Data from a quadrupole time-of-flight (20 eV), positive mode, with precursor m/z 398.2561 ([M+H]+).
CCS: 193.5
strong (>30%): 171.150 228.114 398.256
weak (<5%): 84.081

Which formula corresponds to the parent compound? C22H31N5O2
Substructures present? tertiary amine; urea; benzene ring; morpholine; pyrrolidine; imidazole
Report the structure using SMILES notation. O=C(NCc1nccn1CCc1ccccc1)N1CCCC1CN1CCOCC1
